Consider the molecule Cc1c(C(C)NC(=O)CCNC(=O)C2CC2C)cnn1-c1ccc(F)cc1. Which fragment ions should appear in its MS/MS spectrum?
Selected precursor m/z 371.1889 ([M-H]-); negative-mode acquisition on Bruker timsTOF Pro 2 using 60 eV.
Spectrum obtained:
- m/z 98.0619; relInt 100
- m/z 107.0636; relInt 9
- m/z 133.0504; relInt 5
- m/z 151.0869; relInt 5
- m/z 169.0976; relInt 5
